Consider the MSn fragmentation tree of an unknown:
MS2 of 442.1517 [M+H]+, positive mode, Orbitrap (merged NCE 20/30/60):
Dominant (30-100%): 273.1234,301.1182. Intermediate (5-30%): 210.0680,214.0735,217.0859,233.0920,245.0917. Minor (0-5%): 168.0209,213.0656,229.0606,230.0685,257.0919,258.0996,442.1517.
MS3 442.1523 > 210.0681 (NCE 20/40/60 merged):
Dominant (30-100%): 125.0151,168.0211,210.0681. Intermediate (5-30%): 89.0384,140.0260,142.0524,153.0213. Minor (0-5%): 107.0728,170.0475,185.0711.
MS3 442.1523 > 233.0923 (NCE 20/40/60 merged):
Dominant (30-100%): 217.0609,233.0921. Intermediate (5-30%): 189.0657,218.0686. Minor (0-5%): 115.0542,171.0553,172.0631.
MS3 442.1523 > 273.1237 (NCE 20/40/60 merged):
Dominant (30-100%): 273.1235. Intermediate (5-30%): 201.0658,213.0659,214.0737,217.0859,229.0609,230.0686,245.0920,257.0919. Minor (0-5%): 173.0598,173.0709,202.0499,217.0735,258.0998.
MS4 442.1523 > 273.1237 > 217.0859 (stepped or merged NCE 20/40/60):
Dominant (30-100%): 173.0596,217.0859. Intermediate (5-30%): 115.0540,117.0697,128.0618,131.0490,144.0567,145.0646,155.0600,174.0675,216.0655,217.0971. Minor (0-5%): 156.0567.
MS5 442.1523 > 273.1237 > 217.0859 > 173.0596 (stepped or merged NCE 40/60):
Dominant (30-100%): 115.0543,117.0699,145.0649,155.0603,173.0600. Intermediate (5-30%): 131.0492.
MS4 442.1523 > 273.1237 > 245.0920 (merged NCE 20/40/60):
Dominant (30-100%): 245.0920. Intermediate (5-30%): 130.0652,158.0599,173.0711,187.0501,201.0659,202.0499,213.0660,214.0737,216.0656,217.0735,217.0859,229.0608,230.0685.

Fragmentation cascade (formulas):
C23H25ClN3O4+ -(C12H12N2O3)-> C11H13ClNO+
C23H25ClN3O4+ -(C11H12ClNO)-> C12H13N2O3+
C23H25ClN3O4+ -(C8H8ClNO)-> C15H17N2O3+ -(C2H4N2)-> C13H13O3+ -(C2H4O)-> C11H9O2+
C23H25ClN3O4+ -(C8H8ClNO)-> C15H17N2O3+ -(C2H4)-> C13H13N2O3+
Question: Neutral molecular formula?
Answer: C23H24ClN3O4
Question: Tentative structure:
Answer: COc1ccc(-c2ccc(=O)n(CCCC(=O)Nc3cccc(Cl)c3C)n2)cc1OC
